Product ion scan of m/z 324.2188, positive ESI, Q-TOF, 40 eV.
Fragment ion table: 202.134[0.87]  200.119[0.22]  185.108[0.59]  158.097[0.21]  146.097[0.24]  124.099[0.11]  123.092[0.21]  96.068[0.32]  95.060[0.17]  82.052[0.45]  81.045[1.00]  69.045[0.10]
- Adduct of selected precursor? [M+H]+
- MONOISOTOPIC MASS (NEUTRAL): 323.2110
- If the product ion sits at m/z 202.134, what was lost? C7H10N2
- Give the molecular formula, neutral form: C19H25N5
- Rings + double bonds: 10
- Write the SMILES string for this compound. CCc1c(NCc2cncn2C(C)C)cnn1-c1ccccc1C
